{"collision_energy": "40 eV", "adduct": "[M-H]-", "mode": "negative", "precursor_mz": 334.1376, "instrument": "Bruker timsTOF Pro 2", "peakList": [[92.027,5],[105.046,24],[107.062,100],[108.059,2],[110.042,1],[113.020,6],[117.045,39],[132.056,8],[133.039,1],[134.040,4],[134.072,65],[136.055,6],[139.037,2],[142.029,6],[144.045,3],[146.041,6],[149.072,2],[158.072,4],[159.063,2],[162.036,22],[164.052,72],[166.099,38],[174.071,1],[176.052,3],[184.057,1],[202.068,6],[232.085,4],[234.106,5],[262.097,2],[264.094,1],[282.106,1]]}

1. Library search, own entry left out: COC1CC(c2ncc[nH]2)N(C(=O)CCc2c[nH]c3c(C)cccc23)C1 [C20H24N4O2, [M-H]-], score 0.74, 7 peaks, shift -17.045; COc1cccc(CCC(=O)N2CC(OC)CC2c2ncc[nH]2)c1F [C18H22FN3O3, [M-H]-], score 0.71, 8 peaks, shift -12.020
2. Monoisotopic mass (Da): 335.1445
3. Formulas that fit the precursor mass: C17H19F2N3O2 (+1.0 ppm), C19H23ClFNO (-1.0 ppm), C11H21N5O7 (+2.3 ppm); 46 CHNOPSFCl formulas within 10 ppm
4. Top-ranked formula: C17H19F2N3O2
5. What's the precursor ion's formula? C17H18F2N3O2-
6. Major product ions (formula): 164.052 C9H7FNO-, 134.072 C7H8N3-, 107.062 C6H7N2-
7. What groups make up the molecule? amide; methoxy; benzene ring; pyrrolidine; imidazole; aryl fluoride
8. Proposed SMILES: COC1CC(c2ncc[nH]2)N(C(=O)CCc2cccc(F)c2F)C1
